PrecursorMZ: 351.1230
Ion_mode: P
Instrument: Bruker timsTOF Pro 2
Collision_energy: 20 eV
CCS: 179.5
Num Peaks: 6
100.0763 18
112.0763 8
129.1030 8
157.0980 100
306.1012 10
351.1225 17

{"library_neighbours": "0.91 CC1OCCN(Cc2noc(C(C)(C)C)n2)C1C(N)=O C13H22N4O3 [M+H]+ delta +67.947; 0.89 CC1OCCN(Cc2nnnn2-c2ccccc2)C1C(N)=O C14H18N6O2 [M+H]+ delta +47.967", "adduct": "[M+H]+", "candidate_formulas": "C21H18O5 (+0.9 ppm), C10H22F3N4O2PS (+1.2 ppm), C16H19ClN4O3 (+3.3 ppm), C15H27O3PS2 (+5.1 ppm), C10H24ClFN4O4S (-9.6 ppm); 102 CHNOPSFCl formulas within 10 ppm", "formula": "C16H19ClN4O3", "precursor_ion": "C16H20ClN4O3+", "fragments": "306.1012 C15H17ClN3O2+; 157.0980 C7H13N2O2+; 129.1030 C6H13N2O+; 112.0763 C6H10NO+; 100.0763 C5H10NO+", "neutral_losses": "CH3NO (formamide (or NH3 + CO)) to 306.1012", "groups": "amide; tertiary amine; benzene ring; morpholine; aryl chloride", "smiles": "c1c(Cl)cccc1-c1noc(CCN2CCOC(C)C2C(N)=O)n1"}
